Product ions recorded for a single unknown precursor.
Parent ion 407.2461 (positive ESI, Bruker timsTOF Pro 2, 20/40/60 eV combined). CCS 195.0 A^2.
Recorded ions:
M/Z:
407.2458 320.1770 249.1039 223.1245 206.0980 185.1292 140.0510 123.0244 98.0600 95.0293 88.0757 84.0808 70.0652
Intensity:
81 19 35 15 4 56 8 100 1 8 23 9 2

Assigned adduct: [M+H]+. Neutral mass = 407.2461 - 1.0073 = 406.2388 Da.
Formula: C21H31FN4O3, +2.0 ppm, RDBE 8 (one of 56 candidates at 10 ppm).
Can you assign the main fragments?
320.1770 C17H23FN3O2+, loss of morpholine (C4H9NO)
249.1039 C13H14FN2O2+, loss of C8H18N2O
223.1245 C12H16FN2O+, loss of C9H16N2O2
185.1292 C9H17N2O2+, loss of C12H15FN2O
123.0244 C7H4FO+, loss of C14H28N4O2
88.0757 C4H10NO+, loss of C17H22FN3O2
84.0808 C5H10N+, loss of C16H22FN3O3; tetrahydropyridinium (piperidine type)
Structural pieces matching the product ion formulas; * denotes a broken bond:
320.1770 *C(C)(C)CNC(=O)N1CCC(NC(=O)c2ccc(F)cc2)CC1
249.1039 *C(=O)N1CCC(NC(=O)c2ccc(F)cc2)CC1
223.1245 *N1CCC(NC(=O)c2ccc(F)cc2)CC1
185.1292 *C(=O)NCC(C)(C)N1CCOCC1
This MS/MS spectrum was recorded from C1CN(C(=O)NCC(C)(C)N2CCOCC2)CCC1NC(=O)c1ccc(F)cc1, which has the formula C21H31FN4O3.
